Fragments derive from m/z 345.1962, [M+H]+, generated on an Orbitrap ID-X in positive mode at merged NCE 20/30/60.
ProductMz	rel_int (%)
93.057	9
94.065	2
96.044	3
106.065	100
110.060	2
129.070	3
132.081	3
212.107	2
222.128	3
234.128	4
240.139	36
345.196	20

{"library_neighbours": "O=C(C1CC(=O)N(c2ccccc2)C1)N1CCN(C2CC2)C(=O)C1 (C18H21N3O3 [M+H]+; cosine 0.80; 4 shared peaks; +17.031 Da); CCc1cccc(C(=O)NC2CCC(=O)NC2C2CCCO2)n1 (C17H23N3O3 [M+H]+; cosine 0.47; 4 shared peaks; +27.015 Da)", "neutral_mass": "344.1889", "candidate_formulas": "C23H24N2O (+0.2 ppm), C13H30F2N4S2 (+2.7 ppm), C14H30ClFN2O4 (+3.2 ppm), C11H27F2N6O2P (-3.5 ppm), C12H27ClF2N6O (-4.0 ppm); 18 CHNOPSFCl formulas within 5 ppm", "formula": "C23H24N2O", "fragments": "240.139 C16H18NO+, 234.128 C17H16N+, 106.065 C7H8N+, 93.057 C6H7N+", "smiles": "C(=O)(c1ccccc1)C(C)(CCc1ccccn1)CCc1ccccn1"}
